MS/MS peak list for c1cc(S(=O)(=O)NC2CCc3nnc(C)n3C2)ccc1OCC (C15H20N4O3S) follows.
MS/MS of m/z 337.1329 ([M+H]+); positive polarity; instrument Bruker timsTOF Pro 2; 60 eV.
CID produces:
{"mz": [77.039,78.034,81.034,91.055,92.026,95.061,97.064,103.055,109.029,110.072,121.065,124.088,134.072,136.088,137.085,151.100], "rel": [0.94,0.27,0.30,0.74,0.20,0.18,0.84,0.12,1.00,0.93,0.66,0.59,0.19,0.43,0.20,0.11]}
Ion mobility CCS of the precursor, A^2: 181.0
